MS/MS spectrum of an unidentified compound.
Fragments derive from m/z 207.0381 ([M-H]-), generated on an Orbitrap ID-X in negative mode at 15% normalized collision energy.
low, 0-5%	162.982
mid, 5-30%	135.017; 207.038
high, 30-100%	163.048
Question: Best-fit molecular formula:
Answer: C7H7F3N2O2
Question: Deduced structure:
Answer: CCn1ncc(C(=O)O)c1C(F)(F)F
